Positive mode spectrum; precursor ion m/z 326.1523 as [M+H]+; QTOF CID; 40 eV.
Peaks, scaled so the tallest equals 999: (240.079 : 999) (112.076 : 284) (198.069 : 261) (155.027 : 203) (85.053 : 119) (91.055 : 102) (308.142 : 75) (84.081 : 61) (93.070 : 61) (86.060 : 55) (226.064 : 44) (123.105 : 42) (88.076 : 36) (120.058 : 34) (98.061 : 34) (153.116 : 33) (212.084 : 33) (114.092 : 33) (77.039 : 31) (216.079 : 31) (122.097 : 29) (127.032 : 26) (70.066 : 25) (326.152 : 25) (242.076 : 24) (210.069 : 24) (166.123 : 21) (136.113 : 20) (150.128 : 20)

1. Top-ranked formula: C17H24ClNO3
2. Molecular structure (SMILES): OC1CCCC1C1COCCN1CCOc1ccccc1Cl
